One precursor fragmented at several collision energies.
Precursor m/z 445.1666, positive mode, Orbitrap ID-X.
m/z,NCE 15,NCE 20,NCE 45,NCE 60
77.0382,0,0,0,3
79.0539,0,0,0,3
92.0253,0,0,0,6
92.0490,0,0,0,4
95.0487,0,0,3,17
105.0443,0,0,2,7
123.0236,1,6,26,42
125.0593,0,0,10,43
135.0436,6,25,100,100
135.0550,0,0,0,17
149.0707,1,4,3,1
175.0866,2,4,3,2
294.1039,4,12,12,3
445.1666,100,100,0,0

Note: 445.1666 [C25H22FN4O3+] is the top peak at low CE, replaced by 135.0436 [C8H7O2+] once the energy is high.
ADDUCT: [M+H]+
FORMULA: C25H21FN4O3
SMILES: COc1cccc(C(=O)NN=C(c2ccccc2F)c2c(C)[nH]n(-c3ccccc3)c2=O)c1
